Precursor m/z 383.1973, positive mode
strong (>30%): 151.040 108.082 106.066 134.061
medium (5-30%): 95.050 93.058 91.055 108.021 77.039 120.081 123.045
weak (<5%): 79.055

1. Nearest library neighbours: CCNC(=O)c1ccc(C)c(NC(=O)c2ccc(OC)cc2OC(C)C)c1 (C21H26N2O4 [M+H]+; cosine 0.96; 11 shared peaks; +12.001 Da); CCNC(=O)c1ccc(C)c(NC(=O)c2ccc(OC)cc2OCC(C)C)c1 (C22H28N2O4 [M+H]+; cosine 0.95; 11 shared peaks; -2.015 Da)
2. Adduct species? [M+H]+
3. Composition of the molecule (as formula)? C22H26N2O4
4. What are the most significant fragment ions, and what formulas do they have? 151.040 C8H7O3+; 108.082 C7H10N+; 106.066 C7H8N+
5. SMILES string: CCNC(=O)c1ccc(C)c(NC(=O)c2ccc(OC)cc2OCC2CC2)c1
6. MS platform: Bruker timsTOF Pro 2
7. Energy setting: 60 eV
8. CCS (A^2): 200.0
